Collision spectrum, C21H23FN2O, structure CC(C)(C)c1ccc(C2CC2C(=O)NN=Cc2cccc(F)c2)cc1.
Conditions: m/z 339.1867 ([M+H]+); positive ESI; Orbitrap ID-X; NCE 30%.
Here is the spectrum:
57.0699 100
115.0546 19
117.0702 69
122.0403 26
132.0813 22
139.0671 24
145.0654 71
160.0758 35
160.0879 40
205.0782 32
283.1259 67
339.1879 42
